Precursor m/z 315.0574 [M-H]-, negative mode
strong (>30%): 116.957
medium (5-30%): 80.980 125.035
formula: C13H17ClN2O3S
smiles: COC(=O)N1CCC(CNC(=O)c2ccc(Cl)s2)CC1
instrument: Orbitrap ID-X
collision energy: 30% (normalized)
